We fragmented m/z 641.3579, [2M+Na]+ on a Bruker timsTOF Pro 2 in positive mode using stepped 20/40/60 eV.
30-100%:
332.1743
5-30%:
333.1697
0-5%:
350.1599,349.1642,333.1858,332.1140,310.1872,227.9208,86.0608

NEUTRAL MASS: 309.1841
FORMULA: C19H23N3O
NAME: N-cyclopropyl-N-(2,3-dihydro-1H-inden-1-yl)-2-(3,5-dimethyl-1H-pyrazol-4-yl)acetamide
SMILES: Cc1n[nH]c(C)c1CC(=O)N(C1CC1)C1CCc2ccccc21
